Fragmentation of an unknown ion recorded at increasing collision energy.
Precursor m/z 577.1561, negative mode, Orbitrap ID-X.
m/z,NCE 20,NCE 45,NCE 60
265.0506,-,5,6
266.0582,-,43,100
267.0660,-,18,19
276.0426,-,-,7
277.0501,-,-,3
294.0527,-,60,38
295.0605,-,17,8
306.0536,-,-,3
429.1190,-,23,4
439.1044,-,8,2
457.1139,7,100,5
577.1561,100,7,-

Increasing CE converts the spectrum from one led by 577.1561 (C27H29O14-) to one led by 266.0582 (C16H10O4-).
adduct: [M-H]-
fragments: 457.1139 C23H21O10-; 429.1190 C22H21O9-; 295.0605 C17H11O5-; 294.0527 C17H10O5-; 267.0660 C16H11O4-; 266.0582 C16H10O4-
formula: C27H30O14
smiles: O=c1c(-c2ccc(OC3OC(CO)C(O)C(O)C3O)cc2)coc2c(C3OC(CO)C(O)C(O)C3O)c(O)ccc12
